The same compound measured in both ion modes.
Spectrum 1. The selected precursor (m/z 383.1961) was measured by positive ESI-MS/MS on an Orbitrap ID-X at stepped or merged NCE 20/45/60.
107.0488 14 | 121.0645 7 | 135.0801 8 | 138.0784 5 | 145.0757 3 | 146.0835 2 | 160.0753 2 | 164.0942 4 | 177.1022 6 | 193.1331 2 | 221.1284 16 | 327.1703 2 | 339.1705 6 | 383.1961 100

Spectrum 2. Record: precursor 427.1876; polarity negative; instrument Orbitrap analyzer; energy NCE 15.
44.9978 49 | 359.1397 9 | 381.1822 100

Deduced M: 382.1888 from 383.1961 as [M+H]+; 382.1894 from 427.1876 as [M+HCOO]-.
Q: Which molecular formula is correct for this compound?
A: C22H26N2O4
Q: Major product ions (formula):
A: from the [M+HCOO]- precursor, 381.1822 C22H25N2O4-
Q: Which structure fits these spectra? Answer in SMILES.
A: CCOc1ccc(CC(=O)Nc2ccc(N3CCCCC3=O)c(OC)c2)cc1
